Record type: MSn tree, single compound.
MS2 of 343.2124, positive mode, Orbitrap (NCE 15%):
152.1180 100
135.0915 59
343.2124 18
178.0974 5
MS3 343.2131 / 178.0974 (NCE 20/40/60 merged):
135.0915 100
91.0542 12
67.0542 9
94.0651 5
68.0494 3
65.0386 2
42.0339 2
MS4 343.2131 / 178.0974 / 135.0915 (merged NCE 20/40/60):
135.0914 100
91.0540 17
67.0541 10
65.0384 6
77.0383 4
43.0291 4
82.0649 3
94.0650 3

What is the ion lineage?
C19H27N4O2+, minus C10H15NO gives C9H12N3O+, minus CHNO gives C8H11N2+
What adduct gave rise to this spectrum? [M+H]+. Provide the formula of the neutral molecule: C19H26N4O2. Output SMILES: CCCCOc1ccc(NC(=O)NCc2cc(C3CC3)n(C)n2)cc1.
